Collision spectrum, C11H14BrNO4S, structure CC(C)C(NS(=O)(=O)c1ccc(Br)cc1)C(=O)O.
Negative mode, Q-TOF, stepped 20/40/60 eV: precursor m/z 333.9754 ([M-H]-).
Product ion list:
78.9188	41
154.9503	29
170.9458	5
218.9122	100
233.9228	64
333.9753	84
CCS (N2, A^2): 163.8
